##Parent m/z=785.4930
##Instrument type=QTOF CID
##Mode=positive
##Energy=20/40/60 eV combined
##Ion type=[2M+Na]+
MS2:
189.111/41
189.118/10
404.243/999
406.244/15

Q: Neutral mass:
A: 381.2529
Q: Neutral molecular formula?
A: C22H31N5O
Q: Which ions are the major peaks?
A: 404.243 C22H31N5NaO+; 189.111 C8H14N4Na+
Q: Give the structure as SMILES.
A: O=C(NCC1(Cc2ccccc2)CCCC1)N1CCC(Cn2ccnn2)CC1
